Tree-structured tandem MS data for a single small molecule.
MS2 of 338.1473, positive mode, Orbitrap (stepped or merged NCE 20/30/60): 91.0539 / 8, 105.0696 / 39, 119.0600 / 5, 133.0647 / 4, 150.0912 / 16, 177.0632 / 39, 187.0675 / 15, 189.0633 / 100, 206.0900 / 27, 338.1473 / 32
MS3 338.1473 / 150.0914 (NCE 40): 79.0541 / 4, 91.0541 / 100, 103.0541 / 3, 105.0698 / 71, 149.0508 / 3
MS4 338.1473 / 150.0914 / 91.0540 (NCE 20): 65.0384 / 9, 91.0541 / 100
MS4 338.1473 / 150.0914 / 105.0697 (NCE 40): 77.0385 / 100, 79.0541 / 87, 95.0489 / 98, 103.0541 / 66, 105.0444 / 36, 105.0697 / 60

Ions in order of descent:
C17H19F3N3O+, minus C8H7F3N2 gives C9H12NO+, minus C2H5NO gives C7H7+
C17H19F3N3O+, minus C8H7F3N2 gives C9H12NO+, minus CH3NO gives C8H9+
{"adduct": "[M+H]+", "formula": "C17H18F3N3O", "smiles": "Cc1cc(C(F)(F)F)nc(CCNC(=O)CCc2ccccc2)n1"}
